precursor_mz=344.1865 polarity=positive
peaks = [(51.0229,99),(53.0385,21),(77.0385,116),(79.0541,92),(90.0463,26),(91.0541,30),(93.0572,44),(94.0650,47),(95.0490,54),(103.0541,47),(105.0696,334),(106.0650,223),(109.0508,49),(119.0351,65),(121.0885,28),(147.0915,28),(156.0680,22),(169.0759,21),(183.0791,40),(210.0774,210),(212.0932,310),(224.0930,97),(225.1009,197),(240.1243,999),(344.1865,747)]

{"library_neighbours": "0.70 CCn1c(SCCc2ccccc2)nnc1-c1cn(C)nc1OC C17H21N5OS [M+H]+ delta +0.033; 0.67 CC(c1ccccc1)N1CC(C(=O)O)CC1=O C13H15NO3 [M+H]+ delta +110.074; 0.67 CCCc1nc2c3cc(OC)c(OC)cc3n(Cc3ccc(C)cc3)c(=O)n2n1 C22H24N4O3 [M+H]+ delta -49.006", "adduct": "[M+H]+", "neutral_mass": "343.1797", "formula": "C21H21N5", "fragments": "240.1243 C13H14N5+, 225.1009 C12H11N5+, 224.0930 C12H10N5+, 212.0932 C11H10N5+, 210.0774 C11H8N5+, 106.0650 C7H8N+, 105.0696 C8H9+, 77.0385 C6H5+", "smiles": "CCc1ccc(Nc2ncnc3c2cnn3Cc2ccc(C)cc2)cc1", "instrument": "Orbitrap ID-X, MSn scans merged into one pseudo-MS2", "collision_energy": "merged NCE 20/40/45/60"}
